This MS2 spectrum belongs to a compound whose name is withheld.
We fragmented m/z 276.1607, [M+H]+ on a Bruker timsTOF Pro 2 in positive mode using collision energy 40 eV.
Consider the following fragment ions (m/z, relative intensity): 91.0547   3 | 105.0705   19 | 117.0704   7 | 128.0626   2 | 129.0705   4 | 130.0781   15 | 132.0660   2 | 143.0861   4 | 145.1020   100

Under [M+H]+, neutral M equals 276.1607 - 1.0073 = 275.1534 Da.
10 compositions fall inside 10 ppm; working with C16H21NO3 (+4.7 ppm; RDBE 7).
What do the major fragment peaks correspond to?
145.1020 C11H13+, loss of C5H9NO3
143.0861 C11H11+, loss of C5H11NO3
130.0781 C10H10+, loss of C6H12NO3
129.0705 C10H9+, loss of C6H13NO3
117.0704 C9H9+, loss of C7H13NO3
105.0705 C8H9+, loss of C8H13NO3
Best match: 3-hydroxy-N-[(1R)-7-methyl-1,2,3,4-tetrahydronaphthalen-1-yl]oxolane-3-carboxamide (C16H21NO3), SMILES Cc1ccc2c(c1)C(NC(=O)C1(O)CCOC1)CCC2
